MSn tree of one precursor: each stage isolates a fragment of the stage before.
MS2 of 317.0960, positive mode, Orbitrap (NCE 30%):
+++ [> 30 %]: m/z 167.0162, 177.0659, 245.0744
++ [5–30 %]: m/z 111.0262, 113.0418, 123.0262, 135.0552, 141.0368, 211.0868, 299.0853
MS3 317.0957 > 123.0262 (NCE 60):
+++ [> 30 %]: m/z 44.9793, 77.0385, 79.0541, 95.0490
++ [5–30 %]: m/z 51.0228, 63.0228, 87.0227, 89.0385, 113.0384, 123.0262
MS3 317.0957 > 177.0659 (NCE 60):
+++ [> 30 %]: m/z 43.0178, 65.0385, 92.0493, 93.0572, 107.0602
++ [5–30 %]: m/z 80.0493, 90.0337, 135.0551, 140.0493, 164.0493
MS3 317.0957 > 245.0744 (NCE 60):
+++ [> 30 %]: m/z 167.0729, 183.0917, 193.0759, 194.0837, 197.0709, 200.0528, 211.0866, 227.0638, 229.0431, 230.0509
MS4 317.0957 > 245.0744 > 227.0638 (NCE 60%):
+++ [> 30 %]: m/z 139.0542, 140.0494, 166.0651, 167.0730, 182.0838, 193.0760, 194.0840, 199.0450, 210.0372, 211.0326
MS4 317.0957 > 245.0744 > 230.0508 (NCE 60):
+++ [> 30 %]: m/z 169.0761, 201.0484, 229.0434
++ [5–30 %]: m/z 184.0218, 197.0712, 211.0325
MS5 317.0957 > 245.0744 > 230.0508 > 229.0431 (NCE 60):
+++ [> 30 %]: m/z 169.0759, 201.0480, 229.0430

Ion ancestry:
C16H17N2O3S+ -(C9H10N2O3)-> C7H7S+
C16H17N2O3S+ -(C7H8OS)-> C9H9N2O2+
C16H17N2O3S+ -(C3H4O2)-> C13H13N2OS+ -(H2O)-> C13H11N2S+
C16H17N2O3S+ -(C3H4O2)-> C13H13N2OS+ -(CH3)-> C12H10N2OS+ -(H)-> C12H9N2OS+
1. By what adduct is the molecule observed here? [M+H]+
2. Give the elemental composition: C16H16N2O3S
3. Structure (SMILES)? CC(=O)Nc1cccc(NC(=O)c2cc3c(s2)CCOC3)c1
